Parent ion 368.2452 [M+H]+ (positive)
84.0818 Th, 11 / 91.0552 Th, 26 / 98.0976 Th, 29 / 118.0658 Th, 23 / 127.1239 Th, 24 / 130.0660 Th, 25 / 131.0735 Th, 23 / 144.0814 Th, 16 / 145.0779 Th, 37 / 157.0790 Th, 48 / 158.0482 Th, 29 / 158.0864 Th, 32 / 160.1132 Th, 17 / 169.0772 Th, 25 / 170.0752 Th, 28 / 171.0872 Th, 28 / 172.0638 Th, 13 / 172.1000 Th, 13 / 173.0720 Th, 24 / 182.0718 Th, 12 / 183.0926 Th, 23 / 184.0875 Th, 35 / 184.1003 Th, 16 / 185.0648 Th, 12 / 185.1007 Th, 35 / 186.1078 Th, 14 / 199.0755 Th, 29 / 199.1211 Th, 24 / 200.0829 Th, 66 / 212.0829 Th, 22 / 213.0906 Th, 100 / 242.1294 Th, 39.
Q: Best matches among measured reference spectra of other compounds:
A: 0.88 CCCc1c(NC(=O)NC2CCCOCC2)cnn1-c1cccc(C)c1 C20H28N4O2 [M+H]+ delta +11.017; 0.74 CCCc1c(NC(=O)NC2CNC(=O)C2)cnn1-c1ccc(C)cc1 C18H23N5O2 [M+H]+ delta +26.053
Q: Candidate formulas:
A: C21H29N5O (+1.9 ppm), C20H34ClN3O (-3.0 ppm), C15H31F2N5O3 (-4.3 ppm), C18H33N5OS (-7.2 ppm); 23 CHNOPSFCl formulas within 10 ppm
Q: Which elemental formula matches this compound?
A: C21H29N5O
Q: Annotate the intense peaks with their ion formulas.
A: 242.1294 C14H16N3O+; 213.0906 C12H11N3O+; 200.0829 C11H10N3O+; 199.0755 C11H9N3O+; 184.0875 C11H10N3+; 158.0864 C10H10N2+; 98.0976 C6H12N+; 91.0552 C7H7+
Q: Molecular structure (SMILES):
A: CCCc1c(NC(=O)N2CCN(C3CC3)CC2)cnn1-c1cccc(C)c1
Q: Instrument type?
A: Bruker timsTOF Pro 2
Q: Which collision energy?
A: 60 eV
Q: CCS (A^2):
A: 202.7
